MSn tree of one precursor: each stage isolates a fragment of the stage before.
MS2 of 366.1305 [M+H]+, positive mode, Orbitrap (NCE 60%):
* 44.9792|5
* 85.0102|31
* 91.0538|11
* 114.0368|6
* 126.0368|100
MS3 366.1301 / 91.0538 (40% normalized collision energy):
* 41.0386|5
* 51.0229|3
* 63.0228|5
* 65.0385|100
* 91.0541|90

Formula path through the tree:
C17H24N3O2S2+, minus C10H17N3O2S2 gives C7H7+
Anyone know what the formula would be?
C17H23N3O2S2
Propose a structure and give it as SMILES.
Cc1nc(C)c(CN(C)C2CN(S(=O)(=O)Cc3ccccc3)C2)s1
